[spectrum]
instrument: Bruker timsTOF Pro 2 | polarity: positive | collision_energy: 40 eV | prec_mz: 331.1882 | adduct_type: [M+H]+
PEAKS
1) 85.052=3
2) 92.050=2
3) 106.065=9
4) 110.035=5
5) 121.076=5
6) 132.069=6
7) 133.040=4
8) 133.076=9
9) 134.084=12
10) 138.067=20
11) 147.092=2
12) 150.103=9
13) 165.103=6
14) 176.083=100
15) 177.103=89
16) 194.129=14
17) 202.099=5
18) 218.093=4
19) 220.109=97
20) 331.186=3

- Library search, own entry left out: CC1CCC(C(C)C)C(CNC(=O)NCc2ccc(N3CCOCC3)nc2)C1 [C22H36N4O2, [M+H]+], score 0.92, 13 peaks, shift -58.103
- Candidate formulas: C8H24ClFN10O (+0.6 ppm), C16H22N6O2 (+1.5 ppm), C13H23FN6O3 (-1.9 ppm), C13H28F2N2O3S (+6.2 ppm), C15H29F3O2S (-9.4 ppm); 36 CHNOPSFCl formulas within 10 ppm
- Which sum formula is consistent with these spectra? C16H22N6O2
- Connectivity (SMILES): CCn1cc(NC(=O)NCc2ccc(N3CCOCC3)nc2)cn1
